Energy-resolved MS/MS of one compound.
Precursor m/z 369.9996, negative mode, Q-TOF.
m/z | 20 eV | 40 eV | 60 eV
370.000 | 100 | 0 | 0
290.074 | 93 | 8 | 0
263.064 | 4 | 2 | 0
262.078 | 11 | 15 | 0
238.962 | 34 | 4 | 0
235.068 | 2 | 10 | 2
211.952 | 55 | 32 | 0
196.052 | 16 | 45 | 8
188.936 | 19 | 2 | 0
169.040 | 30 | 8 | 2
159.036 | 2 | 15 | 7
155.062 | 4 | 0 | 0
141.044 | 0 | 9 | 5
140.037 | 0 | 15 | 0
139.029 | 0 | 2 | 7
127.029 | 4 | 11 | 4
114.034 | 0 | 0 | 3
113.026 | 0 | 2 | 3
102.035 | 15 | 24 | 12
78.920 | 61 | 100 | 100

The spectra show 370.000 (C17H10BrFN3O-) as the strongest signal at low energy, with 78.920 (Br-) taking its place at high energy.
- Precursor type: [M-H]-
- Can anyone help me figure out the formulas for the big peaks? 290.074 C17H9FN3O-, 262.078 C16H9FN3-, 238.962 C9H5BrFN2-, 235.068 C15H8FN2-, 196.052 C11H6N3O-, 169.040 C10H5N2O-, 159.036 C9H4FN2-, 140.037 C9H4N2-
- Composition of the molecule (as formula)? C17H11BrFN3O
- SMILES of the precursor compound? N#Cc1ccc(-c2cnc(CNc3ccc(F)c(Br)c3)o2)cc1
